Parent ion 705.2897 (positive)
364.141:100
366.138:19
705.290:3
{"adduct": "[2M+Na]+", "formula": "C16H24ClN3O3", "instrument": "Bruker timsTOF Pro 2", "collision_energy": "20 eV", "ccs": "243.4"}
